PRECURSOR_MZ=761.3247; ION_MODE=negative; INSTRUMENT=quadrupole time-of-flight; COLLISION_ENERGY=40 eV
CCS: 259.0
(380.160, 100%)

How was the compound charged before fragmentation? [2M-H]-
What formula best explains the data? C19H22F3N3O2
